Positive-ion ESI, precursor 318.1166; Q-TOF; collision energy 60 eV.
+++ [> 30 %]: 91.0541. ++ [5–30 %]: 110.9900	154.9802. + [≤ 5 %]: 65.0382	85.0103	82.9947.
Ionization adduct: [M+H]+
Which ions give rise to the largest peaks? 154.9802 C6H3O3S+, 110.9900 C5H3OS+, 91.0541 C7H7+, 85.0103 C4H5S+, 65.0382 C5H5+
What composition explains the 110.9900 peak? C5H3OS+
Which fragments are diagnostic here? 91.0541 = benzyl/tropylium
Molecular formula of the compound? C17H19NO3S
RDB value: 9
Identify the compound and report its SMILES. c1cc(C(=O)O)sc1C(=O)N(C)C(CC)Cc1ccccc1
